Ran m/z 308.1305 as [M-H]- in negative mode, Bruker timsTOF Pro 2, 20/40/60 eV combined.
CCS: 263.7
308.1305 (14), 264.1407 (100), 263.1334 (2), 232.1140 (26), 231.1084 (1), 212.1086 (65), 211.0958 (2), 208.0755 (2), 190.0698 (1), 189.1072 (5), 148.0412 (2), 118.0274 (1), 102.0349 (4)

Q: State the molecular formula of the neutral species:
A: C16H20FNO4
Q: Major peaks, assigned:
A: 264.1407 C15H19FNO2-; 232.1140 C14H15FNO-; 212.1086 C14H14NO-; 102.0349 C7H4N-
Q: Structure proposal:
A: COC1(C(=O)Nc2ccc(CC(=O)O)c(F)c2)CCCCC1
